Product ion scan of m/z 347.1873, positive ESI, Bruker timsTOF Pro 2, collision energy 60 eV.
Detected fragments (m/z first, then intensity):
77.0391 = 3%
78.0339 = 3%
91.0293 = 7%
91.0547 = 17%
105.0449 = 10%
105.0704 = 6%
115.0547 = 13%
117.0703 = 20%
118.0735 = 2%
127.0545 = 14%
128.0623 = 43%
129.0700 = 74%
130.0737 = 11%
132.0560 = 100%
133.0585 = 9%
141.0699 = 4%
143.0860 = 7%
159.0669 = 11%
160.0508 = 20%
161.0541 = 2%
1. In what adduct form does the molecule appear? [M+H]+
2. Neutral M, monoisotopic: 346.1794
3. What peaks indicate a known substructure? 91.0547 = benzyl/tropylium
4. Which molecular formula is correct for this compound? C21H22N4O
5. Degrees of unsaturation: 13
6. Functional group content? amide, benzene ring, pyridine, imidazole
7. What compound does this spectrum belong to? 3-methyl-N-{tricyclo[8.2.1.0,3,8]trideca-3,5,7-trien-13-yl}-3H-imidazo[4,5-b]pyridine-7-carboxamide
8. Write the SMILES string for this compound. Cn1cnc2c(C(=O)NC3C4CCC3Cc3ccccc3C4)ccnc21
